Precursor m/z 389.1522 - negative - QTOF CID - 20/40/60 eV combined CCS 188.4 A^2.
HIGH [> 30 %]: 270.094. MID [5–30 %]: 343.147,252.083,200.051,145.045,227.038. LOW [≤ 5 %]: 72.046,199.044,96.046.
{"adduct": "[M+HCOO]-", "formula": "C19H21FN2O3", "smiles": "CNC(=O)CC1(O)CCCN(C(=O)c2ccc(F)c3ccccc23)C1"}
